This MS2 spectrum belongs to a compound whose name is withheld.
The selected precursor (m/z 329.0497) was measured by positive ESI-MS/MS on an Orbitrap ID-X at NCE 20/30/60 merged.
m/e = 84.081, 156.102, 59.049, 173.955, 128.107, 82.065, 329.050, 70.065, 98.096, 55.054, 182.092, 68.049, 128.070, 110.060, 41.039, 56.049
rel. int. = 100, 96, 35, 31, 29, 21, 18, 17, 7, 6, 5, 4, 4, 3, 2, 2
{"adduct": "[M+H]+", "formula": "C13H17BrN2O3", "smiles": "CCOCC(=O)N1CCC(Oc2ncccc2Br)C1"}
